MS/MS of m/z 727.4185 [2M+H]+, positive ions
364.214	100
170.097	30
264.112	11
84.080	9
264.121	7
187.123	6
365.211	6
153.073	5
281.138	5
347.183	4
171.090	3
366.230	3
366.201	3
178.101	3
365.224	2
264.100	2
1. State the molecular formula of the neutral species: C21H25N5O
2. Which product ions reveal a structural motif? 84.080 = tetrahydropyridinium (piperidine type)
3. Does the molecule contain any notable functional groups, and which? amide, primary amine, secondary amine, benzene ring, piperidine, pyrazole
4. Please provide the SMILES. NCC(NC(=O)c1ccn(C2CCCNC2)n1)c1ccc2ccccc2c1
5. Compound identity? N-[2-amino-1-(naphthalen-2-yl)ethyl]-1-(piperidin-3-yl)-1H-pyrazole-3-carboxamide
6. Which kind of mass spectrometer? Bruker timsTOF Pro 2
7. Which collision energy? 20/40/60 eV combined
